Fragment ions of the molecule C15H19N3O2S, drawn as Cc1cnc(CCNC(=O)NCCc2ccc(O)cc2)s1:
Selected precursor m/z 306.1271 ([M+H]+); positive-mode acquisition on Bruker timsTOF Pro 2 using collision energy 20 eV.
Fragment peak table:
**high (above 30% of base peak)** 143.0643 [C6H11N2S+], 169.0437 [C7H9N2OS+]
**mid (5-30%)** 121.0651 [C8H9O+], 126.0376 [C6H8NS+], 138.0920 [C8H12NO+], 171.0405, 306.1268 [C15H20N3O2S+]
**low (below 5%)** 114.0377 [C5H8NS+], 165.1143
